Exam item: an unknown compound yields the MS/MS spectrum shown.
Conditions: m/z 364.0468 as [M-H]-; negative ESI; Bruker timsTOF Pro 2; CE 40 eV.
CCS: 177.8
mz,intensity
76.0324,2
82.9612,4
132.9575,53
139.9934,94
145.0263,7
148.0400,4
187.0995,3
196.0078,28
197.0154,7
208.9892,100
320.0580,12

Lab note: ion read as [M-H]-, so M = 364.0468 + 1.0073 = 365.0541 Da.
135 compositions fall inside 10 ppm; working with C14H14F3NO5S (-1.1 ppm; RDBE 7).
With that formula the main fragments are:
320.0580 C13H13F3NO3S-, loss of carbon dioxide (CO2)
197.0154 C8H7NO3S-, loss of C6H6F3O2
196.0078 C8H6NO3S-, loss of C6H7F3O2
139.9934 C6H4O2S-, loss of C8H9F3NO3
132.9575 CF3O2S-, loss of C13H13NO3
Likely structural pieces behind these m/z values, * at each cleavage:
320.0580 *C1CCCN(C(=O)c2ccc(S(=O)(=O)C(F)(F)F)cc2)C1
139.9934 *c1ccc(S(*)(=O)=O)cc1
132.9575 *S(=O)(=O)C(F)(F)F
Match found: C14H14F3NO5S / O=C(O)C1CCCN(C(=O)c2ccc(S(=O)(=O)C(F)(F)F)cc2)C1
